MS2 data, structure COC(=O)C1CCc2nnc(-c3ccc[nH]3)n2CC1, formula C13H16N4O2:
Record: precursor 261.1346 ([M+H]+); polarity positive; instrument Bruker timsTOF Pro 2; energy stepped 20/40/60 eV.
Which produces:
81.046, 3; 92.050, 6; 93.046, 15; 108.056, 2; 109.076, 2; 119.061, 3; 147.067, 10; 161.083, 3; 185.082, 6; 201.114, 28; 229.109, 4; 261.135, 100
Ion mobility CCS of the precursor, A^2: 158.7
